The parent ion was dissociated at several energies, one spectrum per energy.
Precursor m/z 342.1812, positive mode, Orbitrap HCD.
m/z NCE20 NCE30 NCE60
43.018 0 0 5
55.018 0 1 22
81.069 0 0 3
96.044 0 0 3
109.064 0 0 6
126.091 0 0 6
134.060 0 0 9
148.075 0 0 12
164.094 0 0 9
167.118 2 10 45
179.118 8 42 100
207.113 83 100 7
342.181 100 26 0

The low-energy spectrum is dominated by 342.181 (C19H24N3O3+), the high-energy spectrum by 179.118 (C10H15N2O+).
1. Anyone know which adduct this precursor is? [M+H]+
2. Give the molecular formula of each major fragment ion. 207.113 C11H15N2O2+; 179.118 C10H15N2O+; 167.118 C9H15N2O+; 148.075 C9H10NO+
3. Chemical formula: C19H23N3O3
4. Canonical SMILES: CC(=O)c1cccc(NC(=O)Cn2c(C)nc(C(C)(C)C)cc2=O)c1
